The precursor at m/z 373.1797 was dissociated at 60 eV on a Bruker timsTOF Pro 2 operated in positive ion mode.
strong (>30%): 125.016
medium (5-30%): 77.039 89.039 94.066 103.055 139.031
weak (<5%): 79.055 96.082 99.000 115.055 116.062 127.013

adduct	[M+H]+
formula	C20H25ClN4O
smiles	C1CCCC(C(NC(=O)C2CCc3[nH]nnc3C2)c2cccc(Cl)c2)C1
